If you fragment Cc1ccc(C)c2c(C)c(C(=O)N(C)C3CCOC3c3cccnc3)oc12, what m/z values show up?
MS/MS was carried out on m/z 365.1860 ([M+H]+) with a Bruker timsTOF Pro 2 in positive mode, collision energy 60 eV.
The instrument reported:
strong (>30%): 91.055 116.063 [C9H8+] 131.051 [C9H7O+] 131.086 [C10H11+] 148.077 [C9H10NO+] 187.076 [C12H11O2+]
medium (5-30%): 79.042 [C5H5N+] 80.050 [C5H6N+] 103.055 [C8H7+] 115.055 [C9H7+] 120.082 [C8H10N+] 121.066 [C8H9O+] 129.071 [C10H9+] 130.067 [C9H8N+] 133.053 [C8H7NO+] 159.081 [C11H11O+]
